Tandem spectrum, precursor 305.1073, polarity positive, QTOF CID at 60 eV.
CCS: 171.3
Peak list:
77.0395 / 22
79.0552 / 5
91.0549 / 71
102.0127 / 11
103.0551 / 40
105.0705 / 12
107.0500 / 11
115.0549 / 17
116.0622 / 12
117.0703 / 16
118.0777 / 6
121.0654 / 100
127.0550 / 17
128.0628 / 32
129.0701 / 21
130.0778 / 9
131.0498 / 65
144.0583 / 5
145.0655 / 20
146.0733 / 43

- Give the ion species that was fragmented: [M+H]+
- Predicted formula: C14H16N4O2S
- SMILES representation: COc1ccc(C(NC(=O)Nc2cnns2)C2CC2)cc1
